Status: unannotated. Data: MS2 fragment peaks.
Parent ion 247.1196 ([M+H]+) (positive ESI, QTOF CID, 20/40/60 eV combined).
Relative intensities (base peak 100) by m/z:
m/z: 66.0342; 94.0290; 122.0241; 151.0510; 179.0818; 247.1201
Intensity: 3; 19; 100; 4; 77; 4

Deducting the [M+H]+ adduct from the precursor gives 247.1196 - 1.0073 = 246.1123 Da.
Of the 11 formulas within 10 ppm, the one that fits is C12H14N4O2 (+2.6 ppm, RDBE 8).
Going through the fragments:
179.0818 C9H11N2O2+, loss of C3H4N2
151.0510 C7H7N2O2+, loss of C5H8N2
122.0241 C6H4NO2+, loss of C6H11N3
94.0290 C5H4NO+, loss of C7H11N3O
Fragments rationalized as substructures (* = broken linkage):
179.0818 *CCCNC(=O)c1ccc(O)nc1
151.0510 *CNC(=O)c1ccc(O)nc1
122.0241 *C(=O)c1ccc(O)nc1
94.0290 *c1ccc(O)nc1
The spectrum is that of 6-hydroxy-N-[3-(1H-imidazol-1-yl)propyl]pyridine-3-carboxamide, C12H14N4O2, SMILES O=C(NCCCn1ccnc1)c1ccc(O)nc1.
